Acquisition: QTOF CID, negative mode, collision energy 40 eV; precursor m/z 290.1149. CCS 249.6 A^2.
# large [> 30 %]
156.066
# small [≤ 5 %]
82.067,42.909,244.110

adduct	[M-H]-
formula	C14H17N3O4
smiles	Cc1cnccc1NC(=O)N1CC2COCC2(C(=O)O)C1
